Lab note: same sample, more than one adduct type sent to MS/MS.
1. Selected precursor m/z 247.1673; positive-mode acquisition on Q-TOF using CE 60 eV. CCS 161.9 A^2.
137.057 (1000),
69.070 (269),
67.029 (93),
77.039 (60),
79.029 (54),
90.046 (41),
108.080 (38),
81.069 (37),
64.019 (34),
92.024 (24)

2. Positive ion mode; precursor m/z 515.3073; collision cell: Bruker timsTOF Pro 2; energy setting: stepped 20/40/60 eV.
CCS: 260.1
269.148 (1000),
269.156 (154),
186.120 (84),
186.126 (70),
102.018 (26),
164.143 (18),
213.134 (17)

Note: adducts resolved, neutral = 246.1600 from 247.1673 as [M+H]+, 246.1590 from 515.3073 as [2M+Na]+.
{"formula": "C12H18N6", "fragments": "from the [M+H]+ precursor, 137.057 C4H5N6+; 108.080 C7H10N+; 81.069 C6H9+; 69.070 C5H9+", "smiles": "CC1CCCC(Nc2ccc3nnnn3n2)C1C"}
